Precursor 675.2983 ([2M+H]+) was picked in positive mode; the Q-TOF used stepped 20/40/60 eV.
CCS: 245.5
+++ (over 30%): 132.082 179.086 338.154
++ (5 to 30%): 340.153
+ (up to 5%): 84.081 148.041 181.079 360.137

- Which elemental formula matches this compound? C16H23N3O3S
- Assigned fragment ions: 132.082 C9H10N+
- Are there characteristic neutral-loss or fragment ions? 84.081 = tetrahydropyridinium (piperidine type)
- Putative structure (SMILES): CNS(=O)(=O)C1CCCN(C(=O)C2(N)Cc3ccccc3C2)C1
